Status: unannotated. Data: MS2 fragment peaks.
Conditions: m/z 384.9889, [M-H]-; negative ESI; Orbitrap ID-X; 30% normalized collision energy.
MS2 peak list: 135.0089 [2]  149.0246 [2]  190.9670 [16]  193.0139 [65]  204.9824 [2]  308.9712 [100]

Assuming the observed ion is [M-H]-, M is 384.9889 + 1.0073 = 385.9962 Da.
112 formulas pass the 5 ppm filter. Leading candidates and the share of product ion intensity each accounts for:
C10H9F2N2O10P -0.3 ppm, 100%
C16H12Cl2O7 +0.4 ppm, 100%
C15H12ClO8P +0.9 ppm, 100%
C11H11FO12S +1.7 ppm, 100%
Equal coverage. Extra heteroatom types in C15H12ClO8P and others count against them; C16H12Cl2O7 stands (+0.4 ppm, RDBE 10).
Peak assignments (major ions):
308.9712 C14H7Cl2O4-, loss of C2H4O3
190.9670 C7H5Cl2O2-, loss of C9H6O5
Substructure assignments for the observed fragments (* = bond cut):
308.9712 *c1cc(O)cc(O)c1C(=O)c1c(*)c(Cl)c(C)c(Cl)c1O
Result: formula C16H12Cl2O7, SMILES COc1c(Cl)c(C)c(Cl)c(O)c1C(=O)c1c(O)cc(O)cc1C(=O)O
